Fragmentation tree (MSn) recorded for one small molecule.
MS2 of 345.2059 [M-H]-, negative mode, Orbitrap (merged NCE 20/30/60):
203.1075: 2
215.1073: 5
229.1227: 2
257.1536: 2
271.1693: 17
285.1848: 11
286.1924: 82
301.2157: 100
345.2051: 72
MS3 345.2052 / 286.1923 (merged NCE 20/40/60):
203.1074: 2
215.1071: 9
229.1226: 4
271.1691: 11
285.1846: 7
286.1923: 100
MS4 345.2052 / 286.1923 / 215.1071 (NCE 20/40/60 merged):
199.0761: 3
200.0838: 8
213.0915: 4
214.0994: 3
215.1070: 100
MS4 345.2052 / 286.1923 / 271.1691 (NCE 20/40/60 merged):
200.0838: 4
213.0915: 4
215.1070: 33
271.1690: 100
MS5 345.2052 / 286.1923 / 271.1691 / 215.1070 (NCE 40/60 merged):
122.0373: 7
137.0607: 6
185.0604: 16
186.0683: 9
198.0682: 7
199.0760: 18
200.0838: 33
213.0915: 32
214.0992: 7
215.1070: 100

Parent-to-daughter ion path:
C21H29O4-, minus C2H3O2 gives C19H26O2-, minus C5H11 gives C14H15O2-
C21H29O4-, minus C2H3O2 gives C19H26O2-, minus CH3 gives C18H23O2-, minus C4H8 gives C14H15O2-
FORMULA	C21H30O4
CLASS	Diterpenoids
NP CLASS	Terpenoids; Diterpenoids; Abietane diterpenoids
NAME	Methyl Carnosate
SMILES	COC(=O)C12CCCC(C)(C)C1CCc1cc(C(C)C)c(O)c(O)c12
MAIN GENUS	Salvia
